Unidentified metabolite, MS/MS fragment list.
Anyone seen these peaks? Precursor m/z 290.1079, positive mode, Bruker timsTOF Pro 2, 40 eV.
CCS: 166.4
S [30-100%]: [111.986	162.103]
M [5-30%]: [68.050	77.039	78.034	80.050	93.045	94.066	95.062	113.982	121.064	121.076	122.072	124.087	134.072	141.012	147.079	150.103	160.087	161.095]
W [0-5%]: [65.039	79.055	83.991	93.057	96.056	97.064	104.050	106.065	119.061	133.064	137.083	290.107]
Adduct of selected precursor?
[M+H]+
State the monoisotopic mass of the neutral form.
289.0997
Deduce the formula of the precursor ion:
C13H16N5OS+
Write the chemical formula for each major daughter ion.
162.103 C9H12N3+, 111.986 C4H2NOS+, 93.045 C5H5N2+
Assignment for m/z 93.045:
C5H5N2+
The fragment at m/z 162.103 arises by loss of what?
C4H4N2OS
Anyone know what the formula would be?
C13H15N5OS
Double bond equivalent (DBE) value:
9
Functional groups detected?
amide; thiazole
Molecular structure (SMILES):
c1nc(C(=O)NCc2nnc(C3CC3)n2C2CC2)cs1
